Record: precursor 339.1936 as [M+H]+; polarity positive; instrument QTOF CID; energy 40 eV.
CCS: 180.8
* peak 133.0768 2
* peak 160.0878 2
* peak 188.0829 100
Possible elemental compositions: C10H24ClFN10 (+1.6 ppm), C18H22N6O (+2.4 ppm), C20H28F2S (-4.9 ppm), C23H24F2 (+5.1 ppm); 35 CHNOPSFCl formulas within 10 ppm
Formula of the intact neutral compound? C18H22N6O
2D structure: [nH]1nccc1C1CCCN(C(=O)c2c(C)nn3c(C)cc(C)nc23)C1
